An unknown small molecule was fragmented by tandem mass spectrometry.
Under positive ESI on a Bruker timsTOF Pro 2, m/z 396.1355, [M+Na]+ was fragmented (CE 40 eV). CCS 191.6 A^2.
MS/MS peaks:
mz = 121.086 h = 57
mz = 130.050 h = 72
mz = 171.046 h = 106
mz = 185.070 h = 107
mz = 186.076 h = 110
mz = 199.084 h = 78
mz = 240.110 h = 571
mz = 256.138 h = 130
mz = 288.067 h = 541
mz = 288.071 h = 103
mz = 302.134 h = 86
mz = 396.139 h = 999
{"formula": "C19H23N3O3S", "smiles": "COc1cc(C)sc1C(=O)N1CCCC(C(=O)Nc2ccc(C)cn2)C1", "name": "1-(3-methoxy-5-methylthiophene-2-carbonyl)-N-(5-methylpyridin-2-yl)piperidine-3-carboxamide"}
